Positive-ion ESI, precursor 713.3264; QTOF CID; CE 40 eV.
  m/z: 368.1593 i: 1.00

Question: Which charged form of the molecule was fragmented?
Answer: [2M+Na]+
Question: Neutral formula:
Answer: C18H23N3O4
Question: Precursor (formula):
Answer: C36H46N6NaO8+
